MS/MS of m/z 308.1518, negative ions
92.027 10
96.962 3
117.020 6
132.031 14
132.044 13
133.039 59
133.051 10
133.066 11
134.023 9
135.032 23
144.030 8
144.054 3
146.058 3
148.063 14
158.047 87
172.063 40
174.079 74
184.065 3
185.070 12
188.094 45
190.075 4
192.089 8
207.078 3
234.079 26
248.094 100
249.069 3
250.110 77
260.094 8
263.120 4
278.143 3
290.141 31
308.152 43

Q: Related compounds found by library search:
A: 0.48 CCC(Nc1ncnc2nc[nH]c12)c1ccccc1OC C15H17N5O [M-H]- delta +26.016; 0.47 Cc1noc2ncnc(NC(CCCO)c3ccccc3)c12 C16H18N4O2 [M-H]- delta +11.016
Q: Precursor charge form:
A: [M-H]-
Q: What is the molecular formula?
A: C17H19N5O
Q: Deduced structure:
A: Cc1ccccc1C1CN(c2ncnc3[nH]ncc23)C(C)CO1
Q: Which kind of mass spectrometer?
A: Bruker timsTOF Pro 2
Q: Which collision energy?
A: 40 eV
Q: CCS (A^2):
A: 179.0
